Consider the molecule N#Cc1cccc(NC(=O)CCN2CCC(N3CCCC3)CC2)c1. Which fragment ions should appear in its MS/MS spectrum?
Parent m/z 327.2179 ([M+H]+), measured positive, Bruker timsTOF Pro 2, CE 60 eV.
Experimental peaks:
117.045, 100.0 C7H5N2+
145.040, 76.7 C8H5N2O+
96.081, 37.4 C6H10N+
102.034, 29.7 C7H4N+
131.061, 23.2 C8H7N2+
90.034, 11.8 C6H4N+
145.077, 10.9 C9H9N2+
173.071, 9.9 C10H9N2O+
110.097, 8.9 C7H12N+
128.050, 7.5 C9H6N+
138.092, 6.7 C8H12NO+
70.066, 6.7 C4H8N+
112.113, 6.2 C7H14N+
84.081, 5.2 C5H10N+
130.040, 4.2
98.097, 4.1 C6H12N+
